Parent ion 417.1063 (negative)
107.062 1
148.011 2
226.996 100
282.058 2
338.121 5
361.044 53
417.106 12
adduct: [M-H]-
formula: C19H22N4O3S2
precursor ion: C19H21N4O3S2-
rdbe: 11
smiles: CC(C)(C)n1nc(C(=O)Nc2nc3ccc(S(C)(=O)=O)cc3s2)cc1C1CC1
instrument: Bruker timsTOF Pro 2
collision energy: 40 eV
ccs: 215.6
